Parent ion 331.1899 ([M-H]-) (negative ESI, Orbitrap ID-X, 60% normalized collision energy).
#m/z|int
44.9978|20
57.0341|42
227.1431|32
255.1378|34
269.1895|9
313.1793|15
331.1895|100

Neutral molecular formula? C20H28O4.
